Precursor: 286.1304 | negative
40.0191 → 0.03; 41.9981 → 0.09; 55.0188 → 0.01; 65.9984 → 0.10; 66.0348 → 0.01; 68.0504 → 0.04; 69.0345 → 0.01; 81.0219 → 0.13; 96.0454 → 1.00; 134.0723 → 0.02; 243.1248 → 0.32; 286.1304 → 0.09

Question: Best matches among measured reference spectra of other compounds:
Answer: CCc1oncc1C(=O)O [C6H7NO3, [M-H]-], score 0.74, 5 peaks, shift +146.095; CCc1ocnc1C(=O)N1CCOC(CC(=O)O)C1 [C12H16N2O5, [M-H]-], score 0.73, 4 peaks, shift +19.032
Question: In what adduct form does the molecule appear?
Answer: [M-H]-
Question: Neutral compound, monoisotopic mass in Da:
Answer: 287.1382
Question: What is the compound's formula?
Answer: C14H17N5O2
Question: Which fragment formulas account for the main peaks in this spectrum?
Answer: 41.9981 CNO-
Question: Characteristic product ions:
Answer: 41.9981 = cyanate
Question: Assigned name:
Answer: 5-[({5H,6H,7H-cyclopenta[d]pyrimidin-4-yl}amino)methyl]-1-ethyl-1,2,3,4-tetrahydropyrimidine-2,4-dione
Question: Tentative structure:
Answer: CCn1cc(CNc2ncnc3c2CCC3)c(=O)[nH]c1=O
Question: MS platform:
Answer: Orbitrap ID-X, MSn scans merged into one pseudo-MS2
Question: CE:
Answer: stepped or merged NCE 15/20/40/60
